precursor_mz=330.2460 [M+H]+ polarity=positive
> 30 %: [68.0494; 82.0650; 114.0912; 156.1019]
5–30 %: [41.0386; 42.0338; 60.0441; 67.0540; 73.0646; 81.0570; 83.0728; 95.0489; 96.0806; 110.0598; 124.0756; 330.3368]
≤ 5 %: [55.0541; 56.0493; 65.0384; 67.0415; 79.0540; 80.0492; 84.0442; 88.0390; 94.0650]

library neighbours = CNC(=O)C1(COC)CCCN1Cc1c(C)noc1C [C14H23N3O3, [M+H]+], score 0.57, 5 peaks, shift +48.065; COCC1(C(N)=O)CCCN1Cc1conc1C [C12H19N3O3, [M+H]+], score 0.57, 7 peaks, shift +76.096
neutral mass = 329.2386
formula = C17H35NO3Si
fragments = 156.1019 C8H14NO2+, 114.0912 C6H12NO+, 68.0494 C4H6N+
smiles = CC=CC(CC(=O)N(C)OC)O[Si](C(C)C)(C(C)C)C(C)C
name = (R,E)-N-Methoxy-N-methyl-3-((triisopropylsilyl)oxy)hex-4-enamide
instrument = Orbitrap ID-X, MSn scans merged into one pseudo-MS2
collision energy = stepped or merged NCE 20/40/45/60
